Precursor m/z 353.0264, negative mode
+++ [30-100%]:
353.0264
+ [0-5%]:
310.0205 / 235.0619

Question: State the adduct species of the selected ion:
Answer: [M-H]-
Question: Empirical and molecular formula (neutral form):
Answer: C17H11ClN4OS
Question: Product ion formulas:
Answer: 235.0619 C13H7N4O-
Question: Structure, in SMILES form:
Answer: O=C(Nc1ccc(-c2nc3ccncc3[nH]2)cc1)c1csc(Cl)c1
Question: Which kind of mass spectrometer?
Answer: Orbitrap ID-X
Question: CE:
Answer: NCE 20%
